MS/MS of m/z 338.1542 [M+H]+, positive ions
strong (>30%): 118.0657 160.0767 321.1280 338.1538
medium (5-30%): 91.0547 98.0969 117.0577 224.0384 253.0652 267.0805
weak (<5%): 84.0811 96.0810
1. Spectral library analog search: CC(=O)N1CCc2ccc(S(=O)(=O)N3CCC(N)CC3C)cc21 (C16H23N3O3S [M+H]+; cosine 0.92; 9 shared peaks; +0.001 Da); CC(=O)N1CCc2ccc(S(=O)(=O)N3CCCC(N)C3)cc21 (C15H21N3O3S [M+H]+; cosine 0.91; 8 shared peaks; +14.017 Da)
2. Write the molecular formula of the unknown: C16H23N3O3S
3. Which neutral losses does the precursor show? H3N (ammonia) to 321.1280
4. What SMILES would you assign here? CC(=O)N1CCc2ccc(S(=O)(=O)N3CCCCC3CN)cc21
5. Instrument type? Bruker timsTOF Pro 2
6. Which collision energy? stepped 20/40/60 eV
7. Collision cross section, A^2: 176.2
